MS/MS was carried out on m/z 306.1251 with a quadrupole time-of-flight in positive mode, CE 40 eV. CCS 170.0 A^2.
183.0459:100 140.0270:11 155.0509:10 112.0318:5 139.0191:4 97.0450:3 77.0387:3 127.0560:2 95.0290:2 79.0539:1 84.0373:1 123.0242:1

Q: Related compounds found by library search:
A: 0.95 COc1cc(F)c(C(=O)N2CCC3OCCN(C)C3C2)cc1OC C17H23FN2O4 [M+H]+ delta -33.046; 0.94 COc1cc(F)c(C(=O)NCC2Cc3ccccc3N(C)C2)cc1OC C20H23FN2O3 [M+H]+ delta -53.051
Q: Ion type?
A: [M+H]+
Q: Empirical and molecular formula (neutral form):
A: C15H16FN3O3
Q: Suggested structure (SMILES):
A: COc1cc(F)c(C(=O)N2CCc3[nH]ncc3C2)cc1OC
